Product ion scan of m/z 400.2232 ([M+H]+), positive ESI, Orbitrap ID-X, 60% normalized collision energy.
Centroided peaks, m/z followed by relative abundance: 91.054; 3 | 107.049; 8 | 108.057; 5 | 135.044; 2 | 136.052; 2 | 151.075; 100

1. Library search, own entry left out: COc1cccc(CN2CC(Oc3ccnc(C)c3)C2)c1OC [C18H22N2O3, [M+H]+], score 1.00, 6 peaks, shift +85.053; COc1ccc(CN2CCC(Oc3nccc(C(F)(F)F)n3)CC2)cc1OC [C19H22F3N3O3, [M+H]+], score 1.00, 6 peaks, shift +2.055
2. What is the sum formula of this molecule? C22H29N3O4
3. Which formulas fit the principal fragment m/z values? 151.075 C9H11O2+, 107.049 C7H7O+
4. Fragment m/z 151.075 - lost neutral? C13H19N3O2
5. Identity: EiM08-38956
6. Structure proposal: COc1ccc(CN2CCC(NC(=O)c3c(C)cc(C)[nH]c3=O)CC2)cc1OC
